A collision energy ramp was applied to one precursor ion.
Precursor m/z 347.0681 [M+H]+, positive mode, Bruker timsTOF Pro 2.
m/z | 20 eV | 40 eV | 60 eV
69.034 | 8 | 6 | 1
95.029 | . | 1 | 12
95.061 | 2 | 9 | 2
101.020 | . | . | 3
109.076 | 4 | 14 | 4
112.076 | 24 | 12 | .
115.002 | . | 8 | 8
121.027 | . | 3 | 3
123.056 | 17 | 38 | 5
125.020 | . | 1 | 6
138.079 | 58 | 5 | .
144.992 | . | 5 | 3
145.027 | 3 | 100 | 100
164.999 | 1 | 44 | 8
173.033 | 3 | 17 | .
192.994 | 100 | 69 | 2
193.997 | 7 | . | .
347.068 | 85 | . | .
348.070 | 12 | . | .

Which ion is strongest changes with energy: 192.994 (C7H4F3OS+) at the low end, 145.027 (C7H4F3+) at the high end.
{"fragments": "192.994 C7H4F3OS+, 145.027 C7H4F3+, 138.079 C7H10N2O+, 123.056 C6H7N2O+, 109.076 C6H9N2+", "formula": "C14H13F3N2O3S", "smiles": "Cc1noc(C2CC2)c1NS(=O)(=O)c1cccc(C(F)(F)F)c1"}
